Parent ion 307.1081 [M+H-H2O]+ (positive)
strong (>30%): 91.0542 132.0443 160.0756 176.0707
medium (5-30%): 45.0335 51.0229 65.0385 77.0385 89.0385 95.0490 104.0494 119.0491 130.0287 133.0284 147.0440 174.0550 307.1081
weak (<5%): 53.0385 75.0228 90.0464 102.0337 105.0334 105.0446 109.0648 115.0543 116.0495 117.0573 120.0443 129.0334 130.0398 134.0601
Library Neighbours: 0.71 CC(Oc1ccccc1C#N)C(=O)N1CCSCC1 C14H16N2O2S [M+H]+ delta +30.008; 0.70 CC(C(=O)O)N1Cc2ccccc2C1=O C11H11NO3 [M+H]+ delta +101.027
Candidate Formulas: C11H21F4O4P (+0.1 ppm), C9H18FN6O4P (+0.8 ppm), C18H16N2O4 (+1.2 ppm), C15H20ClF3O2 (+3.1 ppm); 27 CHNOPSFCl formulas within 5 ppm
Formula: C18H16N2O4
Smiles: O=C1c2ccccc2C(O)N1CCN1C(=O)c2ccccc2C1O
Instrument: Orbitrap ID-X, MSn scans merged into one pseudo-MS2
Collision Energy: merged NCE 20/30/40/60
